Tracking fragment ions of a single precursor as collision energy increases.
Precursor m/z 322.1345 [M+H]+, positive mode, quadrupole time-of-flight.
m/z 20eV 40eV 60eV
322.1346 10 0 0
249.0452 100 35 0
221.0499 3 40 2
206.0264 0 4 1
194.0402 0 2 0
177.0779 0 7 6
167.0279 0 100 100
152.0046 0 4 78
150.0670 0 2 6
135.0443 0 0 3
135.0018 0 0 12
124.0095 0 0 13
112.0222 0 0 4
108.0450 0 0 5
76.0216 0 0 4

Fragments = 249.0452 C10H9N4O2S+; 221.0499 C9H9N4OS+
Formula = C14H19N5O2S
Smiles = C(C)(C)N(C)C(=O)CSc1nncn1-c1ccc(OC)nc1
